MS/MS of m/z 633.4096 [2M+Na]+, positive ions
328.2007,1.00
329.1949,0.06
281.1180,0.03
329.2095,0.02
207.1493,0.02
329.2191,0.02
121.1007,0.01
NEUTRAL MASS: 305.2103
FORMULA: C17H27N3O2
RDBE: 6
GROUPS: amide; methoxy; pyrazole
SMILES: C1CCCC(c2cc(C(=O)NC3CCC(OC)CC3)[nH]n2)C1
INSTRUMENT: Bruker timsTOF Pro 2
COLLISION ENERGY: 60 eV
CCS: 284.0
